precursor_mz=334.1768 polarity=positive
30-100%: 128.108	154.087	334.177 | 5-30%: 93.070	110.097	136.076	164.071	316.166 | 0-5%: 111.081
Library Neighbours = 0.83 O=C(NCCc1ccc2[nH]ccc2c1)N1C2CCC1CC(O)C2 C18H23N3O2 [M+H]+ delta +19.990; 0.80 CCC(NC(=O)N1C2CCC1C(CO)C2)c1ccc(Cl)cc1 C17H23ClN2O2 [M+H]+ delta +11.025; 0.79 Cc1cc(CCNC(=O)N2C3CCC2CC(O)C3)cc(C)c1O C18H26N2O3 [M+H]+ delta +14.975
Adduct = [M+H]+
Candidate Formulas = C10H20F5N7 (-1.5 ppm), C17H23N3O4 (+2.0 ppm), C15H28FN3S2 (-4.0 ppm), C12H21F2N7O2 (-8.9 ppm); 31 CHNOPSFCl formulas within 10 ppm
Formula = C17H23N3O4
Fragments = 316.166 C17H22N3O3+; 164.071 C9H10NO2+; 154.087 C8H12NO2+; 136.076 C8H10NO+; 128.108 C7H14NO+; 110.097 C7H12N+; 93.070 C7H9+
Neutral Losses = H2O (water) to 316.166
Smiles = NC(=O)COc1cccc(CNC(=O)N2C3CCC2CC(O)C3)c1
Instrument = Bruker timsTOF Pro 2
Collision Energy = 20 eV
Ccs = 173.7
